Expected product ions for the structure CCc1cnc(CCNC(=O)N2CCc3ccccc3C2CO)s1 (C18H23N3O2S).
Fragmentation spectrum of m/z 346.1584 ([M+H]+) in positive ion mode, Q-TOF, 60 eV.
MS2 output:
above 30% of base peak	117.0706 [C9H9+] 125.0300 [C6H7NS+] 128.0601 129.0705 [C10H9+] 140.0535 [C7H10NS+]
5-30%	87.0264 91.0547 [C7H7+] 112.0223 [C5H6NS+] 119.0861 [C9H11+] 127.0484 146.0970 [C10H12N+] 183.0595 [C8H11N2OS+]
Ion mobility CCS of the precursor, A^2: 186.1
